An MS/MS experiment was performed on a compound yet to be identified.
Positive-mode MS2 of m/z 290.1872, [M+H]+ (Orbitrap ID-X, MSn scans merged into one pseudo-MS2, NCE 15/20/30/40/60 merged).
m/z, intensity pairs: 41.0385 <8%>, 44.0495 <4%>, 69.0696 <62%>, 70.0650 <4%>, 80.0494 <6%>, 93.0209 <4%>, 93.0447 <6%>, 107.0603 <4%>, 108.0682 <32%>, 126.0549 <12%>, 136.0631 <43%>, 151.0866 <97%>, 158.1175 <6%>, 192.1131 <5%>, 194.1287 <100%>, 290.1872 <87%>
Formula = C16H23N3O2
Groups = amide, methoxy, pyridine, piperazine
Smiles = COc1ccc(N2CCN(C(=O)C3CCCC3)CC2)nc1
